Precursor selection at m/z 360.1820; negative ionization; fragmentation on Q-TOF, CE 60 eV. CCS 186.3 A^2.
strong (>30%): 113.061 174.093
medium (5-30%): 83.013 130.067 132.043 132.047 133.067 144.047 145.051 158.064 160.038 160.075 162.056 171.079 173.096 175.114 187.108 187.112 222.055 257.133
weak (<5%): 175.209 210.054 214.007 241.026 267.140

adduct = [M-H]-
neutral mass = 361.1889
formula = C20H27NO5
fragments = 187.112 C13H15O-, 175.114 C12H15O-, 174.093 C11H12NO-, 158.064 C10H8NO-, 144.047 C9H6NO-, 133.067 C9H9O-, 130.067 C9H8N-, 113.061 C6H9O2-
smiles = C1CCC(C(=O)N2CCOC(CC(=O)O)C2)(c2ccc(C)c(OC)c2)C1
